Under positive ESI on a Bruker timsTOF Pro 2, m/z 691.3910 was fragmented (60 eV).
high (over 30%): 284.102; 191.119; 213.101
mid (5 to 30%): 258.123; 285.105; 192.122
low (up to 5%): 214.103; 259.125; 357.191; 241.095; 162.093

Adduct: [2M+Na]+
Formula: C17H26N4O3
Fragments: 284.102 C15H14N3O3+, 258.123 C14H16N3O2+, 213.101 C11H14N2NaO+, 191.119 C11H15N2O+
Groups: amide, imide, aniline nitrogen, urea, benzene ring
Smiles: NC(=O)CCN(CC(=O)NC(=O)NC(C)(C)C)c1cccc(C)c1
